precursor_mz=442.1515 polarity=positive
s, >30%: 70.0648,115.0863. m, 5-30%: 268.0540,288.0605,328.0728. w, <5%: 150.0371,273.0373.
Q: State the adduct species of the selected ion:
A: [M+H]+
Q: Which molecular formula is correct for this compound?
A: C19H22F3N5O2S
Q: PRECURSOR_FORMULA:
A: C19H23F3N5O2S+
Q: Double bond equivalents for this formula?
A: 10
Q: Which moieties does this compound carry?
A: amide; urea; pyridine; pyrrolidine; thiazole; trifluoromethyl
Q: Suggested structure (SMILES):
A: Cc1nc(NC(=O)N2CCCC2C(N)=O)sc1-c1ccnc(C(C)(C)C(F)(F)F)c1
Q: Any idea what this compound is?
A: alpelisib
Q: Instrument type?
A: Orbitrap ID-X
Q: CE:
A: NCE 60
